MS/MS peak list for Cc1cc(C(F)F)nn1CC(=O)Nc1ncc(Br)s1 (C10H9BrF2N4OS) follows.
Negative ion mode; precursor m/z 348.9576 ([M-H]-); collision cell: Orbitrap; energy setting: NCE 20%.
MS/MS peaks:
| m/z | rel. int. | ion |
|---|---|---|
| 78.9181 | 999 | Br- |
| 162.9328 | 52 |  |
| 176.9118 | 467 | C3H2BrN2S- |
| 269.0302 | 945 | C10H7F2N4OS- |
| 348.9563 | 187 | C10H8BrF2N4OS- |
